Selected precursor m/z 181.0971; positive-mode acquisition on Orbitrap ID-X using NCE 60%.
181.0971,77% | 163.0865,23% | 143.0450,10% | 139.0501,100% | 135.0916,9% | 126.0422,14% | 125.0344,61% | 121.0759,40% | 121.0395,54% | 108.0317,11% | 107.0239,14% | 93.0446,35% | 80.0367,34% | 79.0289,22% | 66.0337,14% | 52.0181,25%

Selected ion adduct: [M+H]+. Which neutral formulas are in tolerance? C9H12N2O2 (-0.3 ppm), C4H13ClN6 (+4.5 ppm). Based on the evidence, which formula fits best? C9H12N2O2. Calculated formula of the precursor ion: C9H13N2O2+. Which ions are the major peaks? 139.0501 C6H7N2O2+, 125.0344 C5H5N2O2+, 121.0395 C6H5N2O+. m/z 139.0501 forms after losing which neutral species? C3H6. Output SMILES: CC1CCc2nc(C(=O)O)cn2C1.
